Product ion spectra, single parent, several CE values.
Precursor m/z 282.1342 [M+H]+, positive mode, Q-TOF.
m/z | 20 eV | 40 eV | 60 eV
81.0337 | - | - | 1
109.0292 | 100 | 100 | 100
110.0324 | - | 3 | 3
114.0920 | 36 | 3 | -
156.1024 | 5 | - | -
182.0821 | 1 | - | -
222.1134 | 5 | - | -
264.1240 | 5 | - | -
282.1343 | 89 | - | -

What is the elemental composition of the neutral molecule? C14H19NO5
2D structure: Cc1occc1C(=O)N(CCC(=O)O)CC1CCCO1
